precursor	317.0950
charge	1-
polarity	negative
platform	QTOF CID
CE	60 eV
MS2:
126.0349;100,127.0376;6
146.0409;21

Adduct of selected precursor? [M-H]-
What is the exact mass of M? 318.1016
Note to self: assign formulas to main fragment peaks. 146.0409 C9H5FN-; 126.0349 C9H4N-
Molecular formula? C16H15FN2O4
Structure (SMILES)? O=C(O)CC1COCCN1C(=O)c1cc(F)cc2cccnc12
